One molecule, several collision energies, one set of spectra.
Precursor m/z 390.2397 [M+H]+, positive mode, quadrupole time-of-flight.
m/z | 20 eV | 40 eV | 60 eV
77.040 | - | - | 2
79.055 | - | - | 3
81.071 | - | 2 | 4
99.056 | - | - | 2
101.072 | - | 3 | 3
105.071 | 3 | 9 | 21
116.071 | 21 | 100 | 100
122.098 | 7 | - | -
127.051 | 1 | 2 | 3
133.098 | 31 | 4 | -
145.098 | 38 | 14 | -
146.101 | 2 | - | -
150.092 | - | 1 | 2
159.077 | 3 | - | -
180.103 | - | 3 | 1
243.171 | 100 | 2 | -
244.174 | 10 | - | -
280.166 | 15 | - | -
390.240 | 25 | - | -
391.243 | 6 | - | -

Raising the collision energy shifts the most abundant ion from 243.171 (C12H23N2O3+) to 116.071 (C5H10NO2+).
Question: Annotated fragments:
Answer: 280.166 C14H22N3O3+; 243.171 C12H23N2O3+; 145.098 C6H13N2O2+; 116.071 C5H10NO2+; 105.071 C8H9+
Question: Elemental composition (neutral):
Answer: C21H31N3O4
Question: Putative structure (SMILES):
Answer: COCC(=O)N1CCN(C(=O)NCc2cccc(C)c2)CCC12CCOCC2
Question: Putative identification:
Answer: 7-(2-methoxyacetyl)-N-[(3-methylphenyl)methyl]-3-oxa-7,10-diazaspiro[5.6]dodecane-10-carboxamide
